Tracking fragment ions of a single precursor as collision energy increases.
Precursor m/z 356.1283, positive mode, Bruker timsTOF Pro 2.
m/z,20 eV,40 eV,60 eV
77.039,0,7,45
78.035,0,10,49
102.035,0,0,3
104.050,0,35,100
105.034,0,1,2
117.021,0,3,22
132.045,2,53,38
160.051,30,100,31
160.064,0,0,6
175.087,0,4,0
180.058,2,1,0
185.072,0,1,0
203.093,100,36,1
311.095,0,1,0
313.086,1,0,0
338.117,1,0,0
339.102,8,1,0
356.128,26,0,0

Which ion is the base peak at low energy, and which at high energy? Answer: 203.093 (C10H11N4O+) and 104.050 (C7H6N+), respectively.
Ionization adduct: [M+H]+. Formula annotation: C18H18ClN5O. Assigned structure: Cn1nnc2ccc(C(=O)N3CCNCC3c3cccc(Cl)c3)cc21.
